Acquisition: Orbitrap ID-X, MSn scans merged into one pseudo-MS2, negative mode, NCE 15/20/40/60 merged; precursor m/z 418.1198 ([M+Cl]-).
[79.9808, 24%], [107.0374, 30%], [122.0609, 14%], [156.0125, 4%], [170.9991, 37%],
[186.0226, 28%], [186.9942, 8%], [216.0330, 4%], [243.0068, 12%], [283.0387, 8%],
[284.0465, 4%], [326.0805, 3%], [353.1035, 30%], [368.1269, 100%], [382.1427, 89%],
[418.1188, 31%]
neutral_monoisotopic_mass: 383.1515. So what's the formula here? C17H25N3O5S. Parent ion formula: C17H25ClN3O5S-. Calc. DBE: 7. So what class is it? Benzene and substituted derivatives / Benzenesulfonamides. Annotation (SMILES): C(NC(=O)c1cc(S(N)(=O)=O)cc(OC)c1OC)C1CCCN1CC=C. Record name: Veralipride.
